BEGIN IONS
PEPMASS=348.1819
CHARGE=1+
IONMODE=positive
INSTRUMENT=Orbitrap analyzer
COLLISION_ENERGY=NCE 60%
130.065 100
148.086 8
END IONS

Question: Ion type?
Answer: [M+H]+
Question: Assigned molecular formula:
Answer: C20H21N5O
Question: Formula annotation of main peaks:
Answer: 148.086 C8H10N3+; 130.065 C9H8N+
Question: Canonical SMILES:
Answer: Cc1cc2ncc(CCCNC(=O)Cn3ccc4ccccc43)cn2n1
